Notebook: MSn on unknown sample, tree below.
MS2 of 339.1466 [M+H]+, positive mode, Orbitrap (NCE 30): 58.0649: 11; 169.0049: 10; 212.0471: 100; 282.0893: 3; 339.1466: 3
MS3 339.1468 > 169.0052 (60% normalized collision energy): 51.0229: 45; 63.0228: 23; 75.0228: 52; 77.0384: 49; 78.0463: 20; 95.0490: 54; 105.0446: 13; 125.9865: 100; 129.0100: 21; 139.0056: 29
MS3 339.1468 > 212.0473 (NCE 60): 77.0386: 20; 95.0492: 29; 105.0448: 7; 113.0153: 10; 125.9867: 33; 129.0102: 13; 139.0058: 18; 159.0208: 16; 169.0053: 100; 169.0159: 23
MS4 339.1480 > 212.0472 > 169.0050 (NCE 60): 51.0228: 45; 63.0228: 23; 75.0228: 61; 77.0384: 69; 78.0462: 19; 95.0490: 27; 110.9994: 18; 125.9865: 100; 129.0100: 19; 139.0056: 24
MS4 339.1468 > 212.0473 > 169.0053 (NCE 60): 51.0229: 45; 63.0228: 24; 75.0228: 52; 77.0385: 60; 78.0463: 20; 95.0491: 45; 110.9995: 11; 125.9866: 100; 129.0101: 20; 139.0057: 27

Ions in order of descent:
C17H24ClN2O3+ -(C9H18N2O)-> C8H6ClO2+
C17H24ClN2O3+ -(C7H13NO)-> C10H11ClNO2+ -(C2H5N)-> C8H6ClO2+
C17H24ClN2O3+ -(C7H13NO)-> C10H11ClNO2+ -(C2H5N)-> C8H6ClO2+
FORMULA	C17H23ClN2O3
SMILES	CCN1CCC2(CC1)OCCN2C(=O)c1ccc(OC)c(Cl)c1
